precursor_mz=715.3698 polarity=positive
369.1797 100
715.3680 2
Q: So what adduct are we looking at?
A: [2M+Na]+
Q: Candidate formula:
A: C19H26N2O4
Q: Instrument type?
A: Bruker timsTOF Pro 2
Q: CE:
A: 20 eV
Q: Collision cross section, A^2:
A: 254.4
